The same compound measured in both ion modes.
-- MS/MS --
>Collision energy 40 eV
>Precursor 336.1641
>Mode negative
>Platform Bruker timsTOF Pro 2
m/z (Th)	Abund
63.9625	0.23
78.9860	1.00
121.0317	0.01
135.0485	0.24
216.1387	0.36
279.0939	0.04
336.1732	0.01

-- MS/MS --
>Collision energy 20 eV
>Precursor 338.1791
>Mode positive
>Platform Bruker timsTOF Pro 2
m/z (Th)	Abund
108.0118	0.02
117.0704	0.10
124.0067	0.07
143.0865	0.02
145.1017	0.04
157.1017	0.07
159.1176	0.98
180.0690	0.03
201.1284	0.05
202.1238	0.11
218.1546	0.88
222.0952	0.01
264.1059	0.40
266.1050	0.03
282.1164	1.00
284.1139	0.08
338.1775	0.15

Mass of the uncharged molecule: 337.1714 from 336.1641 as [M-H]-; 337.1718 from 338.1791 as [M+H]+.
Determine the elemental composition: C18H27NO3S
Propose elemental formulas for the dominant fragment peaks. from the [M+H]+ precursor, 282.1164 C14H20NO3S+; 264.1059 C14H18NO2S+; 218.1546 C14H20NO+; 202.1238 C13H16NO+; 159.1176 C12H15+
Identify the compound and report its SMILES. CC1(CNC(=O)CS(=O)(=O)C(C)(C)C)CCCc2ccccc21
